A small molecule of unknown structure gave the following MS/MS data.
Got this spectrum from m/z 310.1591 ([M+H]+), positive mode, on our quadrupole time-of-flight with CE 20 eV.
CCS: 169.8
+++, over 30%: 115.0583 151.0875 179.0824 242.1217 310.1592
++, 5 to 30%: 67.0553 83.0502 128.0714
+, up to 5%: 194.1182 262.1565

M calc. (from [M+H]+): 310.1591 - 1.0073 = 309.1518 Da
At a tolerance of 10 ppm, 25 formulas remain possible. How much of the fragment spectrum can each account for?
C8H23N9S2 +0.1 ppm, 83%
C15H23N3O2S +2.3 ppm, 100%
C13H28NO3PS -3.0 ppm, 100%
C10H24ClN7S +5.1 ppm, 96%
C8H20FN9OS +7.3 ppm, 100%
Result: C15H23N3O2S (+2.3 ppm, RDBE 6). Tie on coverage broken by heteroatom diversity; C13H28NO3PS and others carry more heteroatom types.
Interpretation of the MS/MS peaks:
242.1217 C12H20NO2S+, loss of C3H4N2
179.0824 C9H11N2O2+, loss of C6H13NS
151.0875 C8H11N2O+, loss of C7H13NOS
128.0714 C6H10NO2+, loss of C9H14N2S
115.0583 C6H11S+, loss of C9H13N3O2
83.0502 C5H7O+, loss of C10H17N3OS
67.0553 C5H7+, loss of C10H17N3O2S
Confirmed: CSC1(CNC(=O)C2OCCC2Cn2cccn2)CCC1 (C15H23N3O2S).
